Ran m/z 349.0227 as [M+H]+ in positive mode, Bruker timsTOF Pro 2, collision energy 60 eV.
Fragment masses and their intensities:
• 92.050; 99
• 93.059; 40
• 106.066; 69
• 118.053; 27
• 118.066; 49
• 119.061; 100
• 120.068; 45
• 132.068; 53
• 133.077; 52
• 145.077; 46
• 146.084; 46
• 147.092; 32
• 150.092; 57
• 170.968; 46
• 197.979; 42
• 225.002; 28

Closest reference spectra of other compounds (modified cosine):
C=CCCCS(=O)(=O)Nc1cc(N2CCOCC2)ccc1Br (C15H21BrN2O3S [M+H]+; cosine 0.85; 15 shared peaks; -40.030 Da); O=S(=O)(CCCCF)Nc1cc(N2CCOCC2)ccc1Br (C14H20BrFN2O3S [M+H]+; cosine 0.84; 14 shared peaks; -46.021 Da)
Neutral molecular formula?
C12H17BrN2O3S
Proposed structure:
CCS(=O)(=O)Nc1cc(N2CCOCC2)ccc1Br
